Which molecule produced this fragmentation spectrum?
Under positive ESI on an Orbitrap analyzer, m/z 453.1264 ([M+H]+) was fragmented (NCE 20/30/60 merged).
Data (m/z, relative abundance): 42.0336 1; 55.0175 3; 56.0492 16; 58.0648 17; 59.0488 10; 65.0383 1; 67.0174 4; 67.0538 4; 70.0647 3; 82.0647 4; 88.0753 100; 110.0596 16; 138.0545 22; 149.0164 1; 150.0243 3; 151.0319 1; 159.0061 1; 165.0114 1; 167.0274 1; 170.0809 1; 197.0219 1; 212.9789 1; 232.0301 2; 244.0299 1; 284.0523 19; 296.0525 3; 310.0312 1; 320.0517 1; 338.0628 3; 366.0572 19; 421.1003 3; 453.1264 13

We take [M+H]+, so the intact neutral weighs 453.1264 - 1.0073 = 452.1191 Da.
Accurate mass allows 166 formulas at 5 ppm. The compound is C19H24N4O5S2 (+0.7 ppm, 10 rings plus double bonds).
Fragment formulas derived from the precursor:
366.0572 C15H16N3O4S2+, loss of C4H9NO
284.0523 C11H14N3O2S2+, loss of C8H11NO3
138.0545 C7H8NO2+, loss of C12H17N3O3S2
110.0596 C6H8NO+, loss of C13H17N3O4S2
88.0753 C4H10NO+, loss of C15H15N3O4S2
67.0174 C4H3O+, loss of C15H22N4O4S2
59.0488 C3H7O+, loss of C16H18N4O4S2
58.0648 C3H8N+, loss of C16H17N3O5S2
56.0492 C3H6N+, loss of C16H19N3O5S2
Structural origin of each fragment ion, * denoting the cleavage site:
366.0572 *C(=O)CC(*)C(=O)Nc1nc2ccc(S(=O)(=O)N3CCCC3)cc2s1
284.0523 *Nc1nc2ccc(S(=O)(=O)N3CCCC3)cc2s1
138.0545 *CCN1CC(C(*)=O)CC1=O
110.0596 *CCN1CC(*)CC1=O
Pretty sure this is COCCN1CC(C(=O)Nc2nc3ccc(S(=O)(=O)N4CCCC4)cc3s2)CC1=O - formula checks out as C19H24N4O5S2.
